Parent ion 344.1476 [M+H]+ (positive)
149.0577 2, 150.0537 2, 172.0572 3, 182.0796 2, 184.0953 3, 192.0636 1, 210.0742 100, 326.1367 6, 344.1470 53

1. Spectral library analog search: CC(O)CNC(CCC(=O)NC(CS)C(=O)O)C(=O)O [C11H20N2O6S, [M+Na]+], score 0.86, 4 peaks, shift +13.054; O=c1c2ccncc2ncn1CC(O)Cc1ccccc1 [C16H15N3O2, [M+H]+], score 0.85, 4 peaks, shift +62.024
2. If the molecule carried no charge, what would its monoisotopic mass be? 343.1395
3. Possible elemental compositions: C17H20F3NO3 (+2.3 ppm), C11H25N3O7S (-2.9 ppm), C10H26ClN7S2 (+6.9 ppm); 54 CHNOPSFCl formulas within 10 ppm
4. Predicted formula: C17H20F3NO3
5. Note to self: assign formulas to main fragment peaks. 326.1367 C17H19F3NO2+, 210.0742 C8H11F3NO2+
6. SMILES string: O=C(N1CCC(C(O)C(F)(F)F)CC1)C1(O)Cc2ccccc2C1
7. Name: 2-[4-(2,2,2-trifluoro-1-hydroxyethyl)piperidine-1-carbonyl]-2,3-dihydro-1H-inden-2-ol
8. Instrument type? Bruker timsTOF Pro 2
9. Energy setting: 20 eV
